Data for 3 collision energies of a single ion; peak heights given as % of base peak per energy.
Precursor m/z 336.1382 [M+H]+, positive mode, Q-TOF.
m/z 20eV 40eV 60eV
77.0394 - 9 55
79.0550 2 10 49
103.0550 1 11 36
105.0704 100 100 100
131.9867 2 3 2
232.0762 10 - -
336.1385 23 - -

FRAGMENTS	105.0704 C8H9+; 103.0550 C8H7+; 79.0550 C6H7+; 77.0394 C6H5+
FORMULA	C16H21N3O3S
SMILES	O=S(=O)(CC1CCCC1)c1nnc(O)n1CCc1ccccc1
